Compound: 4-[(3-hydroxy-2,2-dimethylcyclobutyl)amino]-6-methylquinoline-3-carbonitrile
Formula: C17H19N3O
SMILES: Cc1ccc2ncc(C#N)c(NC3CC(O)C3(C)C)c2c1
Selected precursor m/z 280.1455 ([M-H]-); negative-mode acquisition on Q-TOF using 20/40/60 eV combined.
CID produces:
- 180.060/0.04
- 181.076/0.74 C12H9N2-
- 182.072/1.00 C11H8N3-
- 192.057/0.03 C12H6N3-
- 193.065/0.06
- 206.073/0.04 C13H8N3-
- 208.088/0.64 C13H10N3-
- 236.120/0.07 C15H14N3-
- 262.135/0.03 C17H16N3-
- 280.146/0.33 C17H18N3O-
Collision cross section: 169.0
